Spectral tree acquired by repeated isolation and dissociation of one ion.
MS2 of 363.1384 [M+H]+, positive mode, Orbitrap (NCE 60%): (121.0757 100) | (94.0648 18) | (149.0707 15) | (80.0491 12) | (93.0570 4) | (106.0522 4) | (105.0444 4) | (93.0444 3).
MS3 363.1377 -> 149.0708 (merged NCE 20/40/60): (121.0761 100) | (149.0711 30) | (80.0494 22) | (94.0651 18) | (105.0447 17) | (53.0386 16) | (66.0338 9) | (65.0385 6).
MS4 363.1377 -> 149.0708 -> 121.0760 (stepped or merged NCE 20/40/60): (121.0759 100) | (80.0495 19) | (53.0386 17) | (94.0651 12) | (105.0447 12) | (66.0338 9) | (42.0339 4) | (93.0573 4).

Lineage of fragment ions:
C18H21ClFN4O+ -(C10H12ClFN2)-> C8H9N2O+ -(CO)-> C7H9N2+
{"formula": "C18H20ClFN4O", "smiles": "Cn1ncc(C(=O)NC2CCN(c3ccc(Cl)c(F)c3)C2)c1C1CC1"}
